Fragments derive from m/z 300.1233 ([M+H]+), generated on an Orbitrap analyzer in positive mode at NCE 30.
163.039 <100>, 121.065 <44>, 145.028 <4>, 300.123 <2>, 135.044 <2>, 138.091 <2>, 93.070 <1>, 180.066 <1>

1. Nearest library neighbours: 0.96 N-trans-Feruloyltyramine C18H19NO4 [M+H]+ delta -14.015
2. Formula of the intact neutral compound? C17H17NO4
3. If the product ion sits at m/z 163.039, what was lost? C8H11NO
4. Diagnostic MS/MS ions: 163.039 = caffeoyl acylium
5. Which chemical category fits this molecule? Phenylpropanoids and polyketides > Cinnamic acids and derivatives
6. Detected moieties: amide, phenol, benzene ring
7. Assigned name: n-trans-caffeoyltyramine
8. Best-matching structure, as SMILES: O=C(C=Cc1ccc(O)c(O)c1)NCCc1ccc(O)cc1
